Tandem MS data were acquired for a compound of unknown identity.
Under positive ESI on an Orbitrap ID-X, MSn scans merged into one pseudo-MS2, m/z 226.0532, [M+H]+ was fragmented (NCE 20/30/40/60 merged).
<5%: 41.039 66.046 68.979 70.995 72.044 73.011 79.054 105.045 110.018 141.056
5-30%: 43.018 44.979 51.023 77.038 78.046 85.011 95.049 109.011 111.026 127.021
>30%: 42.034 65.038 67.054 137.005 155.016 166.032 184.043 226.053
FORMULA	C10H11NO3S
RDBE	6
GROUPS	carboxylic acid, amide, thiophene
SMILES	CC(=O)N1CCc2sc(C(=O)O)cc2C1
NAME	5-acetyl-4H,5H,6H,7H-thieno[3,2-c]pyridine-2-carboxylic acid
